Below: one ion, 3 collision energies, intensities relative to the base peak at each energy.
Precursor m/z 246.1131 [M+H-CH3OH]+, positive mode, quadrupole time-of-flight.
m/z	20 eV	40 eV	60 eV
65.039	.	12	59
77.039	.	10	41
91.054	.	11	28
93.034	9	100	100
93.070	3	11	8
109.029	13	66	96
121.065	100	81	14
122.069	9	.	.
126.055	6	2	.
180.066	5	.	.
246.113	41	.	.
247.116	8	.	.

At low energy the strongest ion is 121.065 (C8H9O+), but at high energy 93.034 (C6H5O+) outgrows it.
1. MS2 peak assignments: 121.065 C8H9O+, 109.029 C6H5O2+, 93.070 C7H9+, 93.034 C6H5O+, 91.054 C7H7+, 77.039 C6H5+, 65.039 C5H5+
2. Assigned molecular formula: C15H19NO4
3. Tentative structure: COC(=O)C1C2CCC(C2)C1NC(=O)c1ccc(C)o1
